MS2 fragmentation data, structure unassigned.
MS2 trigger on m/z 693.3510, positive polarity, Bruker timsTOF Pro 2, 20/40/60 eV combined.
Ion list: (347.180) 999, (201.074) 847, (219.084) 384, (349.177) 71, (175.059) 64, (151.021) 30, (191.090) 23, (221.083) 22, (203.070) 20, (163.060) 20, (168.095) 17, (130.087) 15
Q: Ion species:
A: [2M+H]+
Q: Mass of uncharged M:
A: 346.1715
Q: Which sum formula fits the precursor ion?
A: C38H53N4O4S2+
Q: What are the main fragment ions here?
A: 219.084 C13H15OS+, 201.074 C13H13S+, 175.059 C11H11S+
Q: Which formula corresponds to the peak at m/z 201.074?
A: C13H13S+
Q: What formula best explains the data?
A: C19H26N2O2S
Q: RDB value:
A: 8
Q: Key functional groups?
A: amide; lactam; thioether; benzene ring
Q: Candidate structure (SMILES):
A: Cc1ccc(SC2CCCC2)c(C(=O)NC2CCC(=O)N(C)C2)c1
